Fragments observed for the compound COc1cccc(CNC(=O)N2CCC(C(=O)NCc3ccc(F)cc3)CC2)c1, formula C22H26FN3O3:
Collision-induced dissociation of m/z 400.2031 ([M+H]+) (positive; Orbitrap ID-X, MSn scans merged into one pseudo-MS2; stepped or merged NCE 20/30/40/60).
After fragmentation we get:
mz,intensity
55.054,36
56.049,30
78.046,23
84.081,72
91.054,24
109.045,33
112.076,100
121.065,53
